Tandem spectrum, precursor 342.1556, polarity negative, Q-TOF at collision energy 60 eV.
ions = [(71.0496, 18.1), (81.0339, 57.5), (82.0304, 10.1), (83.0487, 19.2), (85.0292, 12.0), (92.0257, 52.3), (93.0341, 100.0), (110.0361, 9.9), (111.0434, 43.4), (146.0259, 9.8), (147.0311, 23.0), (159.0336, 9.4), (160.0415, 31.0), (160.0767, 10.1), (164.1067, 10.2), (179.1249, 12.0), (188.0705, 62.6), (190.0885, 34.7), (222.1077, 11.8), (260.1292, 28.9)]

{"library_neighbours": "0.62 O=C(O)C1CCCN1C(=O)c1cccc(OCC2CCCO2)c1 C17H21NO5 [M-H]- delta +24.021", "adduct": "[M+HCOO]-", "neutral_mass": "297.1576", "formula": "C15H23NO5", "fragments": "260.1292 C15H18NO3-, 190.0885 C11H12NO2-, 160.0415 C9H6NO2-, 93.0341 C6H5O-, 92.0257 C6H4O-, 85.0292 C4H5O2-, 81.0339 C5H5O-, 71.0496 C4H7O-", "smiles": "CC1(C)C(NC(=O)C2=CC(O)C(O)C(O)C2)C2CCOC21"}
